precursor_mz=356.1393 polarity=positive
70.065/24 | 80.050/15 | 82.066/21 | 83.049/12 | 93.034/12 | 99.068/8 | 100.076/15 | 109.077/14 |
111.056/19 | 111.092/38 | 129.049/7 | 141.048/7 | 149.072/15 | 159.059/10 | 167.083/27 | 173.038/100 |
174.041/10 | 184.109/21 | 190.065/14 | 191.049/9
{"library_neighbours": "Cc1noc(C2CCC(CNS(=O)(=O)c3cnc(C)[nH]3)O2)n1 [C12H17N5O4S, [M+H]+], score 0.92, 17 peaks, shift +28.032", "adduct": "[M+H]+", "neutral_mass": "355.1314", "formula": "C14H21N5O4S", "smiles": "Cc1noc(C2CCC(CNS(=O)(=O)c3c[nH]c(C(C)C)n3)O2)n1", "instrument": "Bruker timsTOF Pro 2", "collision_energy": "40 eV", "ccs": "174.9"}
